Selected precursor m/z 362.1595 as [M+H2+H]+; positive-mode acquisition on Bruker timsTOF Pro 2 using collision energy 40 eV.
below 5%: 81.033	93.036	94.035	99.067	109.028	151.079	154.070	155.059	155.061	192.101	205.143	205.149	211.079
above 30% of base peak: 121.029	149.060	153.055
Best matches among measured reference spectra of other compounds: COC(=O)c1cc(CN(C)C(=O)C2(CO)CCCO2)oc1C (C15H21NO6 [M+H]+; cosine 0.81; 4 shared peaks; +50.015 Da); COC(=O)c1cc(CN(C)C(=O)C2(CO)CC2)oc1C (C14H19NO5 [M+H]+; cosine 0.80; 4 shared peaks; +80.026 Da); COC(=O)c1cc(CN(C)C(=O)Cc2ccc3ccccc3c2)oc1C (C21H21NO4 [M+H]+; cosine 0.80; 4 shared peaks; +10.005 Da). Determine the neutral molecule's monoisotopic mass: 359.1369. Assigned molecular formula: C19H21NO6. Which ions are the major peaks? 153.055 C8H9O3+; 149.060 C9H9O2+; 121.029 C7H5O2+; 109.028 C6H5O2+. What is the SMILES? COC(=O)c1cc(CN(C)C(=O)C2Oc3ccccc3OC2C)oc1C. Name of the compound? methyl 2-methyl-5-{[N-methyl-1-(3-methyl-2,3-dihydro-1,4-benzodioxin-2-yl)formamido]methyl}furan-3-carboxylate.
